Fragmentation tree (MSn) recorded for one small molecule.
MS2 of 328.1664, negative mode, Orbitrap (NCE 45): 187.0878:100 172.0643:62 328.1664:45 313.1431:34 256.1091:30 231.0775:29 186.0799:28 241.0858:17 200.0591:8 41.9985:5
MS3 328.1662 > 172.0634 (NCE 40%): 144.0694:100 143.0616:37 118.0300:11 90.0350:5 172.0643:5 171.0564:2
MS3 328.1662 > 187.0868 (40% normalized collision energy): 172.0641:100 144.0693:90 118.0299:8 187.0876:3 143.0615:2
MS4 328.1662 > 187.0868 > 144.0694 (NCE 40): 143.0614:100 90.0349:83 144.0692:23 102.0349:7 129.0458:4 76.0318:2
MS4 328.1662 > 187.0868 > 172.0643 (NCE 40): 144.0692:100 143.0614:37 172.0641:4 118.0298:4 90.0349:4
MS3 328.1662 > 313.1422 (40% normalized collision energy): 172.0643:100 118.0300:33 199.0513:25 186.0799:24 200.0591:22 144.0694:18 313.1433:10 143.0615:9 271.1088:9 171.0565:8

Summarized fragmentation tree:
C18H22N3O3- -(C8H14NO2)-> C10H8N2O-
C18H22N3O3- -(C7H11NO2)-> C11H11N2O- -(C2H3O)-> C9H8N2-
C18H22N3O3- -(C7H11NO2)-> C11H11N2O- -(CH3)-> C10H8N2O-
C18H22N3O3- -(CH3)-> C17H19N3O3-
Selected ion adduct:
[M-H]-
Formula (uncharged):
C18H23N3O3
Q: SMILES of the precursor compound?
COc1cccc(-c2nc(C(=O)N3CCOCC3(C)C)c(C)[nH]2)c1
Give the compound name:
4-[2-(3-methoxyphenyl)-5-methyl-1H-imidazole-4-carbonyl]-3,3-dimethylmorpholine
